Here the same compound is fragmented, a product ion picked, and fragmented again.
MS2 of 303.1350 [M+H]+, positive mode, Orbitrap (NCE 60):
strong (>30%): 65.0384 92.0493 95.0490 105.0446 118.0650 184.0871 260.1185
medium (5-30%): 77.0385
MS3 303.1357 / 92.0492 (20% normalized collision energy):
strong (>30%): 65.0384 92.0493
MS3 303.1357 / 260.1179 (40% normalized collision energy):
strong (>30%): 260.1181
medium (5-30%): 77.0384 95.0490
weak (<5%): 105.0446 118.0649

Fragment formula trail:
C17H15N6+, minus HN3 gives C17H14N3+
1. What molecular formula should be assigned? C17H14N6
2. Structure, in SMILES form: Cc1c(-c2nnnn2-c2ccccc2)cnn1-c1ccccc1
